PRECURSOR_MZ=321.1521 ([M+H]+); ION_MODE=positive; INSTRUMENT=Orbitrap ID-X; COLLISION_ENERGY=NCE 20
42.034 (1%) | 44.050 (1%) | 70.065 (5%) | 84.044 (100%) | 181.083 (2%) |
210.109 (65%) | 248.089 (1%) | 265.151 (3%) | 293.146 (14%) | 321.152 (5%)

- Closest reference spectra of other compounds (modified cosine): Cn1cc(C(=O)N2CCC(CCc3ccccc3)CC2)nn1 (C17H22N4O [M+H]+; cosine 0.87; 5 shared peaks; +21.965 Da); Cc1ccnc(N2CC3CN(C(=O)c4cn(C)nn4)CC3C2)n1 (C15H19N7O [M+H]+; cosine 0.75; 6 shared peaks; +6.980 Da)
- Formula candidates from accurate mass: C16H18F2N4O (-0.1 ppm), C18H24O3S (+0.6 ppm), C15H25FO4S (-2.9 ppm), C19H17FN4 (+3.4 ppm), C15H22F2O5 (+4.0 ppm); 19 CHNOPSFCl formulas within 5 ppm
- Proposed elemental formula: C16H18F2N4O
- Which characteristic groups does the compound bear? amide, benzene ring, piperidine, aryl fluoride
- Inferred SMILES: Cn1cc(C(=O)N2CCC(Cc3ccc(F)c(F)c3)CC2)nn1
